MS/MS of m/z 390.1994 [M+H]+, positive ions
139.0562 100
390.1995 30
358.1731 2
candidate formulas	C21H25F2N3O2 (+1.6 ppm), C13H29F2N5O4S (+3.3 ppm), C15H27F4N3O4 (-4.2 ppm), C16H31F3NO4P (-5.5 ppm); 76 CHNOPSFCl formulas within 10 ppm
formula	C21H25F2N3O2
smiles	COc1ccc(CNCCC(=O)N2CCN(c3ccc(F)cc3)CC2)cc1F
instrument	Bruker timsTOF Pro 2
collision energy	20 eV
ccs	200.4
